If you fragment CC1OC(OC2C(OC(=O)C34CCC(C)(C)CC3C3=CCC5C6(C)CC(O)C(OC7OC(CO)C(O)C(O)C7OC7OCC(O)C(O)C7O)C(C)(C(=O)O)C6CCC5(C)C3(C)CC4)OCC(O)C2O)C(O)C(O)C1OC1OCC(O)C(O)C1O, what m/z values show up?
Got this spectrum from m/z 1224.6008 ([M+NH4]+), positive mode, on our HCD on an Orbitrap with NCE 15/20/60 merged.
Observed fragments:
{503.335, 12}, {457.331, 40}, {411.151, 17}, {375.133, 12}, {279.108, 100}, {265.092, 23}, {261.097, 15}, {243.087, 44}, {229.071, 15}, {225.076, 31}, {211.061, 14}, {149.045, 11}, {147.066, 13}, {129.055, 16}, {115.039, 33}, {111.044, 33}, {97.028, 29}, {85.028, 20}, {83.049, 16}, {69.033, 18}
